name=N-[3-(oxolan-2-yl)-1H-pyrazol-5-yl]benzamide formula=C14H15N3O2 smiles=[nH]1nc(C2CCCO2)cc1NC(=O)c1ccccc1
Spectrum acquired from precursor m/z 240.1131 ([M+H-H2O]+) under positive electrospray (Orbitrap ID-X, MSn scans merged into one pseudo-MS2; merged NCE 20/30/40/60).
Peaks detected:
strong (>30%): 222.1025 [C14H12N3+] 240.1130 [C14H14N3O+]
medium (5-30%): 51.0229 [C4H3+] 65.0384 77.0385 [C6H5+] 91.0540 95.0488 105.0332 [C7H5O+] 105.0443 [C6H5N2+] 220.0868
weak (<5%): 90.0337 [C6H4N+] 92.0493 [C6H6N+] 104.0492 [C7H6N+] 105.0697 128.0493 137.0703 [C7H9N2O+] 180.0587 199.1116 210.1024 [C13H12N3+]
